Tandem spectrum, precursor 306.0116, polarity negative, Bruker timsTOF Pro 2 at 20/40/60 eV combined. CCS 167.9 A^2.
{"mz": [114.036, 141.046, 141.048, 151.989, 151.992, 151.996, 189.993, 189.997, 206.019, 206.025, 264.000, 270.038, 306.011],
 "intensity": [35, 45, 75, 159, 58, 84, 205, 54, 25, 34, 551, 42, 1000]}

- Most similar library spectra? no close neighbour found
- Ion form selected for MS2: [M-H]-
- Which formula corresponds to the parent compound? C13H10ClN3O2S
- Main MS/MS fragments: 264.000 C11H7ClN3OS-; 151.989 C7H3ClNO-; 114.036 C8H4N-
- Compound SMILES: CC(=O)Nc1nc(COc2ccc(C#N)c(Cl)c2)cs1
